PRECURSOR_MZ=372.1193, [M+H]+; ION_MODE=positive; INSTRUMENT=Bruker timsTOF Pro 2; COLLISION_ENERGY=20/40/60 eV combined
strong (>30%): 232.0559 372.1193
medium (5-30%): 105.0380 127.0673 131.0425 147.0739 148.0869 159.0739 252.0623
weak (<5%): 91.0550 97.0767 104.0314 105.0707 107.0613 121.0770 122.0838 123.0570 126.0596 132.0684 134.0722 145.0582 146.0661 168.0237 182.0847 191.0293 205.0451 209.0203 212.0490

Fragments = 147.0739 C6H9F2N2+; 131.0425 C5H5F2N2+
Formula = C16H19F2N3O3S
Rdbe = 8
Smiles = Cc1nn(C)c(S(=O)(=O)N2CCOCC2c2ccccc2)c1C(F)F
